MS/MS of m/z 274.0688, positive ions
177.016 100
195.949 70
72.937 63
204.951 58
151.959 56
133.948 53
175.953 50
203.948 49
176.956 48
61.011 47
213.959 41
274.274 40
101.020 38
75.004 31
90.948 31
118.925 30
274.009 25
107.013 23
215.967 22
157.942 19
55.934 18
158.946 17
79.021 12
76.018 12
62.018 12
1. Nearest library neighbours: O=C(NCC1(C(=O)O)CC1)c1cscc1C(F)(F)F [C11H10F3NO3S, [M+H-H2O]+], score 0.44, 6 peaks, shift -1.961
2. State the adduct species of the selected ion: [M+H-H2O]+
3. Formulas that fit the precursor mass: C12H12F3NO4 (+0.8 ppm), C10H17N3O3S2 (+3.3 ppm), C7H13ClF3N5O2 (+3.8 ppm), C9H14ClN5O4 (-4.6 ppm); 22 CHNOPSFCl formulas within 5 ppm
4. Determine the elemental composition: C12H12F3NO4
5. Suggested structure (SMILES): Cc1occ(C(F)(F)F)c1C(=O)NCC1(C(=O)O)CC1
6. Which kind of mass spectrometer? Orbitrap ID-X, MSn scans merged into one pseudo-MS2
7. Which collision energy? NCE 20/30/40/60 merged
